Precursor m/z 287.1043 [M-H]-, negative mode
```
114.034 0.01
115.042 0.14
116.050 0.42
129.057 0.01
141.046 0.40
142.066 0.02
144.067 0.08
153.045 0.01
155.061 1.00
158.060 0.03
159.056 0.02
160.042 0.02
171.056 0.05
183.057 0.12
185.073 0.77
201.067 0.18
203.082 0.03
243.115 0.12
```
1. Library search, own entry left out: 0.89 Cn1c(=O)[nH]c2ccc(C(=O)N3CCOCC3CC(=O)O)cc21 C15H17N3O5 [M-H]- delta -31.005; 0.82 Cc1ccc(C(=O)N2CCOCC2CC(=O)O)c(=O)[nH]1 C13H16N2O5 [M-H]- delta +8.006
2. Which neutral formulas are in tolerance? C9H22Cl2N4O2 (-1.4 ppm), C15H16N2O4 (+2.0 ppm), C8H13F5N6 (-2.1 ppm), C16H12N6 (-2.7 ppm), C15H19ClF2O (+8.1 ppm); 38 CHNOPSFCl formulas within 10 ppm
3. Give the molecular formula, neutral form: C15H16N2O4
4. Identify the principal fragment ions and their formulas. 185.073 C11H9N2O-, 155.061 C10H7N2-, 116.050 C8H6N-
5. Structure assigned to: 2-[4-(1H-indole-4-carbonyl)morpholin-3-yl]acetic acid
6. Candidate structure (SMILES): O=C(O)CC1COCCN1C(=O)c1cccc2[nH]ccc12
7. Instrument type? Bruker timsTOF Pro 2
8. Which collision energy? 40 eV
9. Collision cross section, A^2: 163.8
